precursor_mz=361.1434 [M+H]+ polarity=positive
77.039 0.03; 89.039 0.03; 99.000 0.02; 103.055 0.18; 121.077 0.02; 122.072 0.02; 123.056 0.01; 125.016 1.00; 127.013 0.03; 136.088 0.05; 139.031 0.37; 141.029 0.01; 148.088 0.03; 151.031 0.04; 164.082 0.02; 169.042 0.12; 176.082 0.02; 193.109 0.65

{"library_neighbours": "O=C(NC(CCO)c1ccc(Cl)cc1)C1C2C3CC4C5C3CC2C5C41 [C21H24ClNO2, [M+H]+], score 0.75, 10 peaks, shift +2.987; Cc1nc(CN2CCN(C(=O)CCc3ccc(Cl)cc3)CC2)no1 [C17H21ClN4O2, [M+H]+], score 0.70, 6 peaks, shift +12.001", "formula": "C18H21ClN4O2", "precursor_ion": "C18H22ClN4O2+", "fragments": "193.109 C9H13N4O+; 169.042 C9H10ClO+; 151.031 C9H8Cl+; 139.031 C8H8Cl+; 136.088 C7H10N3+; 125.016 C7H6Cl+; 103.055 C8H7+; 77.039 C6H5+", "diagnostic_ions": "125.016 = chlorobenzyl; 77.039 = phenyl", "smiles": "Cc1c(-c2cc(CNC(CCO)c3ccc(Cl)cc3)on2)cnn1C", "instrument": "Bruker timsTOF Pro 2", "collision_energy": "stepped 20/40/60 eV", "ccs": "194.2"}
